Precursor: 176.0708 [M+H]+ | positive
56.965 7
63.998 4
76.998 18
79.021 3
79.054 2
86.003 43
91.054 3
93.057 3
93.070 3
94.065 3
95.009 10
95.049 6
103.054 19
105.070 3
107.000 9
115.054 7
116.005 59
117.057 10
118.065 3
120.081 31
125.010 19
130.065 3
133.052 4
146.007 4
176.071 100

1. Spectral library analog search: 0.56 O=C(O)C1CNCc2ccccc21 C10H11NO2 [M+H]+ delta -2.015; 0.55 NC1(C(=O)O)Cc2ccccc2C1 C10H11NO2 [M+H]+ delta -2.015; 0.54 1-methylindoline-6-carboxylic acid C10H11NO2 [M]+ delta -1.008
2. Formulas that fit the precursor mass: C10H9NO2 (+1.1 ppm)
3. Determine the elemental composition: C10H9NO2
4. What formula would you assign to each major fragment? 133.052 C8H7NO+; 130.065 C9H8N+; 117.057 C8H7N+; 115.054 C9H7+; 103.054 C8H7+
5. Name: 7-Amino-4-methylcoumarin
6. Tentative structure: Cc1cc(=O)oc2cc(N)ccc12
7. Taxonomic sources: Nicotiana tabacum
8. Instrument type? Orbitrap ID-X
9. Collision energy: stepped or merged NCE 20/45/60
